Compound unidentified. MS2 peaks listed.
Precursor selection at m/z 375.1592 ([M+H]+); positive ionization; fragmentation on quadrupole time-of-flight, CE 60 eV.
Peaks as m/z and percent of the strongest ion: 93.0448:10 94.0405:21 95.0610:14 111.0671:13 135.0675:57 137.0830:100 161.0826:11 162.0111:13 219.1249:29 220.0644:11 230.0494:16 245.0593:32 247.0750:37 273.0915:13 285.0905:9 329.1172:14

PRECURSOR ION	C19H24ClN4O2+
FORMULA	C19H23ClN4O2
GROUPS	benzene ring, morpholine, pyrimidine, aryl chloride
SMILES	Clc1cccc(C2CN(c3nccc(NC4CCCOC4)n3)CCO2)c1
